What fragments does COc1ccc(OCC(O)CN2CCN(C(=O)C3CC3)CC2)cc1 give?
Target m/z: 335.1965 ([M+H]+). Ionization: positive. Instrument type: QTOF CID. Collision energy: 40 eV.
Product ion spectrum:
69.033 29
70.065 12
82.065 13
84.068 11
99.092 100
100.075 12
110.060 12
112.076 26
114.092 10
125.084 15
125.108 37
135.081 20
137.060 14
138.092 52
143.118 34
163.076 38
167.118 30
224.129 17
267.171 90
292.154 24
